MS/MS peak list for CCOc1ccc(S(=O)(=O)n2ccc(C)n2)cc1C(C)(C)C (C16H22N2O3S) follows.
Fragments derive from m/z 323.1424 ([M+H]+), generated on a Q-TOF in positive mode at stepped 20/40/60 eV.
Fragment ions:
intense [> 30 %] at m/z 197.064 [C10H13O2S+].
moderate [5–30 %] at m/z 105.071 [C8H9+], 121.066 [C8H9O+], 133.066, 134.073, 148.089 [C10H12O+], 149.097 [C10H13O+], 182.041 [C9H10O2S+], 223.079 [C12H15O2S+], 241.090 [C12H17O3S+], 323.144 [C16H23N2O3S+].
faint [≤ 5 %] at m/z 77.040 [C6H5+], 91.055 [C7H7+], 120.094 [C9H12+], 139.022 [C7H7OS+], 151.058 [C9H11S+], 154.009 [C7H6O2S+], 164.030 [C9H8OS+], 177.092, 179.053 [C10H11OS+].
CCS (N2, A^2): 175.5
